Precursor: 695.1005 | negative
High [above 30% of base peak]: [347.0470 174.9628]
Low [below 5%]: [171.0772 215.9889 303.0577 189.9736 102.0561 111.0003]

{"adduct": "[2M-H]-", "formula": "C13H17ClN2O5S", "fragments": "215.9889 C8H7ClNO2S-, 174.9628 C6H4ClO2S-, 171.0772 C7H11N2O3-", "groups": "carboxylic acid, amide, sulfonamide, benzene ring, aryl chloride", "name": "2-[2-(4-chlorobenzenesulfonamido)propanamido]butanoic acid", "smiles": "CCC(NC(=O)C(C)NS(=O)(=O)c1ccc(Cl)cc1)C(=O)O", "instrument": "Bruker timsTOF Pro 2", "collision_energy": "stepped 20/40/60 eV", "ccs": "241.3"}
